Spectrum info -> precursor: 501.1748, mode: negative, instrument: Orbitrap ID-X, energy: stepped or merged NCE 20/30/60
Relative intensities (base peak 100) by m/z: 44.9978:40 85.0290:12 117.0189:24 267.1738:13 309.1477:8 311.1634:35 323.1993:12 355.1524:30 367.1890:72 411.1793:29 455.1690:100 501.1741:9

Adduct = [M+HCOO]-
Neutral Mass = 456.1784
Candidate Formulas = C21H27ClF6N2 (-0.2 ppm), C25H28O8 (-4.0 ppm), C14H33Cl2F2N6O2P (+4.0 ppm), C20H28N2O10 (+4.8 ppm); 123 CHNOPSFCl formulas within 5 ppm
Formula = C25H28O8
Neutral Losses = CH2O2 (formic acid from the adduct) to 455.1690
Class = Organoheterocyclic compounds > Furopyrans
Smiles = C=C1C2(C=CC(=O)OC2(C)C)CCC2(C)C13OC14C(=O)OC(C)(C(=C)C12C(=O)OC4C)C3O
Name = Dehydroaustinol
Main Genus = Penicillium
